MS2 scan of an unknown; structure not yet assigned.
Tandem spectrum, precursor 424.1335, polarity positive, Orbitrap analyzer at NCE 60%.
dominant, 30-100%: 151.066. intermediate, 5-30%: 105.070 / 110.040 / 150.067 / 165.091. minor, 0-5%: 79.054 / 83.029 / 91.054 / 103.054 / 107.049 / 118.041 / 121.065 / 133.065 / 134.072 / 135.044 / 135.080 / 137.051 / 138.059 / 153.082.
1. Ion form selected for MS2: [M+H]+
2. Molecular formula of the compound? C19H22FN3O5S
3. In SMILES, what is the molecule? COc1ccc(CCNC(=O)CN2c3cc(F)ccc3N(C)S2(=O)=O)cc1OC
